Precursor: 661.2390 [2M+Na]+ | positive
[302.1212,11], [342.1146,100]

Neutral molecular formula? C17H21NO3S. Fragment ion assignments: 342.1146 C17H21NNaO3S+; 302.1212 C17H20NO2S+. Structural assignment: CC(C)(O)C1CCCN1S(=O)(=O)c1cccc2ccccc12. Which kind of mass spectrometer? Bruker timsTOF Pro 2. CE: 60 eV. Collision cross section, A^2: 247.3.
